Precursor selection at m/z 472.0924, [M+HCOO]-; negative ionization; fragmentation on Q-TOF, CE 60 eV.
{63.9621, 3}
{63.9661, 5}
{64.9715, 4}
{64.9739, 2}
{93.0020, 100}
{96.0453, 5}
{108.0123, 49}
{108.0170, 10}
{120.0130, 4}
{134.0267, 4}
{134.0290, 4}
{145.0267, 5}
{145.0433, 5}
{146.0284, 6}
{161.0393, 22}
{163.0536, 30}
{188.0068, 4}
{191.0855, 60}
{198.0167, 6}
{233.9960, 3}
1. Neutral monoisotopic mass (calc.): 427.0944
2. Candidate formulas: C16H21ClF3N3O3S (-0.5 ppm), C13H20Cl2F5N5O (-5.4 ppm), C21H19Cl2N5O (-5.8 ppm), C16H22N5O3PS2 (+9.4 ppm), C19H24Cl2N3O2P (-9.7 ppm); 253 CHNOPSFCl formulas within 10 ppm
3. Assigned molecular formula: C16H21ClF3N3O3S
4. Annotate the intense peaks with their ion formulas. 191.0855 C7H15N2O2S-; 161.0393 C5H9N2O2S-; 146.0284 C5H8NO2S-; 108.0123 C2H6NO2S-; 93.0020 C2H5O2S-
5. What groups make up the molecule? sulfonamide; urea; benzene ring; piperidine; trifluoromethyl; aryl chloride
6. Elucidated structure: CCS(=O)(=O)N1CCC(NC(=O)NCc2ccc(C(F)(F)F)cc2Cl)CC1
